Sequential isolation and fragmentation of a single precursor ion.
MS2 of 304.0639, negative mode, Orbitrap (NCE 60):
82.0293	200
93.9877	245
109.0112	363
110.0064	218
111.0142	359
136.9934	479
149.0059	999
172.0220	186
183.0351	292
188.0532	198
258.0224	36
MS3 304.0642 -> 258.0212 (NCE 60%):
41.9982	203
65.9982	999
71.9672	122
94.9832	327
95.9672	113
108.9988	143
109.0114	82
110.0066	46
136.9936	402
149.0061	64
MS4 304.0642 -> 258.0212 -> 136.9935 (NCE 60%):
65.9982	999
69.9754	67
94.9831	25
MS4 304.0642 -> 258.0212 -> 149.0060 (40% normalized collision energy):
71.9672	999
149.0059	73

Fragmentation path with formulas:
C15H14NO4S- -(C2H6O)-> C13H8NO3S- -(C7H5O2)-> C6H3NOS-
Question: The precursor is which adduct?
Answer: [M-H]-
Question: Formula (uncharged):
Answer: C15H15NO4S
Question: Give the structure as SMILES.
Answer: CCOC(=O)c1c(C)[nH]c(=O)c(Sc2ccccc2)c1O
